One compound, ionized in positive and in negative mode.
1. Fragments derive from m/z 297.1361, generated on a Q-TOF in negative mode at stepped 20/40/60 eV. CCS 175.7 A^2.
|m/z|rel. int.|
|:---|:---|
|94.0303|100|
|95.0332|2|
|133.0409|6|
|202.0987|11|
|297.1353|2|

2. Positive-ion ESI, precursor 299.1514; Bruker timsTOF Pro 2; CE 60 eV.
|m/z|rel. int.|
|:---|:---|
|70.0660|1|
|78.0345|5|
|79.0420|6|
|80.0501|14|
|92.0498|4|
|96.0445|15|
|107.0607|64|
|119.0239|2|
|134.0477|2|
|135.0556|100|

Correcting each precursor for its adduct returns 298.1434 from 297.1361 as [M-H]-, 298.1441 from 299.1514 as [M+H]+.
{"formula": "C16H18N4O2", "fragments": "from the [M-H]- precursor, 202.0987 C11H12N3O-, 133.0409 C7H5N2O-, 94.0303 C5H4NO-", "name": "N-(4-methylpyridin-3-yl)-3-(pyridin-3-yloxy)pyrrolidine-1-carboxamide", "smiles": "Cc1ccncc1NC(=O)N1CCC(Oc2cccnc2)C1"}
